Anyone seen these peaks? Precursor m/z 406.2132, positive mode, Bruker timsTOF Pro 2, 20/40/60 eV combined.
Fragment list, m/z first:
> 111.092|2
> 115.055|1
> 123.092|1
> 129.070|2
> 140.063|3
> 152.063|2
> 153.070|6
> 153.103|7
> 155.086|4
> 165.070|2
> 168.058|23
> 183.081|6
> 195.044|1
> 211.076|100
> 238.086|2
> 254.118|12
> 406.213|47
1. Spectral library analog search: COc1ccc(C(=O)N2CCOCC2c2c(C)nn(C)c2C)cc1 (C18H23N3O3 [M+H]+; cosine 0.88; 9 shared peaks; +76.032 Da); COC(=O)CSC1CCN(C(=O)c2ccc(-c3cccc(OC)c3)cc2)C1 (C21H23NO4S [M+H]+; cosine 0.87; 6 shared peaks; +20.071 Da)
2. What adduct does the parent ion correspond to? [M+H]+
3. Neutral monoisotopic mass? 405.2052
4. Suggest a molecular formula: C24H27N3O3
5. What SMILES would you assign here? COc1ccc(C(=O)N2CCOCC2c2c(C)nn(C)c2C)cc1-c1ccccc1
